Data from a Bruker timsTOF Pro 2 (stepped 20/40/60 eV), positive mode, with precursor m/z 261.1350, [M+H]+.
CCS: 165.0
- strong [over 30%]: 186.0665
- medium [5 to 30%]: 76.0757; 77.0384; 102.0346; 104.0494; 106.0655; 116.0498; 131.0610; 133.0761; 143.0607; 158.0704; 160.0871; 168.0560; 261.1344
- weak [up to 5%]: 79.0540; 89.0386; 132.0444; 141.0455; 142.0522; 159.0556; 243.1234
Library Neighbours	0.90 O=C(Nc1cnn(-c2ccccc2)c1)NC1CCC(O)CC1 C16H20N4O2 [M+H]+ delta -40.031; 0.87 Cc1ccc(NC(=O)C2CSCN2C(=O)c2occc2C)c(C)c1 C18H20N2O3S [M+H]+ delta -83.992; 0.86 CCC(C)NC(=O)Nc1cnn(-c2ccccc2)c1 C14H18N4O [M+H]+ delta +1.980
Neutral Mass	260.1273
Formula	C13H16N4O2
Fragments	243.1234 C13H15N4O+, 186.0665 C10H8N3O+, 168.0560 C10H6N3+, 160.0871 C9H10N3+, 158.0704 C9H8N3+, 143.0607 C9H7N2+, 77.0384 C6H5+, 76.0757 C3H10NO+
Diagnostic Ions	77.0384 = phenyl
Smiles	O=C(NCCCO)Nc1cnn(-c2ccccc2)c1
